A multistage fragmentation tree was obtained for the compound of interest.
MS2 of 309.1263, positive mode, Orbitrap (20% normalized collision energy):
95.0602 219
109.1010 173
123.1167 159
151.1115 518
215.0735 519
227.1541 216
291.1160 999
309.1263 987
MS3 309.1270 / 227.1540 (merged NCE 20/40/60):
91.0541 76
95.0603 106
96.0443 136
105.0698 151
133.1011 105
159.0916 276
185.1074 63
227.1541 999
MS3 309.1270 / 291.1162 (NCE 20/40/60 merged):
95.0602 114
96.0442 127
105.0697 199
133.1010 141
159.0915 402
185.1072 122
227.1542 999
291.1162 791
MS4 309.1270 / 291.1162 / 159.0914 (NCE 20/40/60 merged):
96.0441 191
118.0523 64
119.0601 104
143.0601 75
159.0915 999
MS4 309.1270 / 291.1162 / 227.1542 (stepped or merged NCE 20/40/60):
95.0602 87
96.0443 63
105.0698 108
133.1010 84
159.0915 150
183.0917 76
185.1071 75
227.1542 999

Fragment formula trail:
C15H21N2O3S+, minus H2O gives C15H19N2O2S+
1. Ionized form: [M+H]+
2. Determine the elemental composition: C15H20N2O3S
3. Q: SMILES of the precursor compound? CC1(C)C2CCC1(CS(=O)(=O)Nc1ccccn1)C(=O)C2
